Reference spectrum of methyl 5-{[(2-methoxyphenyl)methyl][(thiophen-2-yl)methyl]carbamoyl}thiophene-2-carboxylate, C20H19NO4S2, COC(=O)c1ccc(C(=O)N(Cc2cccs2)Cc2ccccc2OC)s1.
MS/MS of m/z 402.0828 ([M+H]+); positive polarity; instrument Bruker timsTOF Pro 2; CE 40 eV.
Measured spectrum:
faint [below 5%] | 217.069
moderate [5-30%] | 93.070 99.007 168.996
intense [above 30% of base peak] | 91.054 97.011 121.065
